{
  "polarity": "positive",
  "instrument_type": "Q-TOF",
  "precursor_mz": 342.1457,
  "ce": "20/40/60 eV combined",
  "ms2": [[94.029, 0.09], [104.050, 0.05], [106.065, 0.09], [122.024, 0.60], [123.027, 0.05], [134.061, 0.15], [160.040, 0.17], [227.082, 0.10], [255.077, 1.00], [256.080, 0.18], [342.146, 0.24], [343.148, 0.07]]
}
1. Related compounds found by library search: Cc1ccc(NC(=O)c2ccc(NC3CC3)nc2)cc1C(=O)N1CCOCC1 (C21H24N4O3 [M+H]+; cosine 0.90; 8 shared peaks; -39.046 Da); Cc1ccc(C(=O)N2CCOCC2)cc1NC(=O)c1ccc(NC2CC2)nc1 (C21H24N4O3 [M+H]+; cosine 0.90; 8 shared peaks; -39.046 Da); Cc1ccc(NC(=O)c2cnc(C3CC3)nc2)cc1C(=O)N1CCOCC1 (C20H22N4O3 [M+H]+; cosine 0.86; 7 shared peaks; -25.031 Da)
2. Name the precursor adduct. [M+H]+
3. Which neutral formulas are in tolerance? C18H19N3O4 (+2.5 ppm), C19H20FN3S (+6.5 ppm), C18H20ClN5 (-6.7 ppm), C12H28N3O2PS2 (+6.9 ppm); 55 CHNOPSFCl formulas within 10 ppm
4. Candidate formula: C18H19N3O4
5. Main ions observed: 255.077 C14H11N2O3+, 160.040 C9H6NO2+, 122.024 C6H4NO2+
6. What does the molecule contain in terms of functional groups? amide; benzene ring; pyridine; morpholine
7. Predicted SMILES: Cc1c(NC(=O)c2ccc(O)nc2)cccc1C(=O)N1CCOCC1
